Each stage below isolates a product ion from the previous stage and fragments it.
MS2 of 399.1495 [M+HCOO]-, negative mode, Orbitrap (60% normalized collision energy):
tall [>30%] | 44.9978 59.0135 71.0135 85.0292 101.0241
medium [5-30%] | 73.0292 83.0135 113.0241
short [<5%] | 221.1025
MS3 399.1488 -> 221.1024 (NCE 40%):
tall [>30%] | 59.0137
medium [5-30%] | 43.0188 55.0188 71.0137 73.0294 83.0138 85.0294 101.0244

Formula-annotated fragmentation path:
C15H27O12- -(C6H10O6)-> C9H17O6-
formula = C14H26O10
class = Organooxygen compounds / Carbohydrates and carbohydrate conjugates
smiles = CCCOC1OC(CO)C(O)C(O)C1OC1OCC(O)C(O)C1O
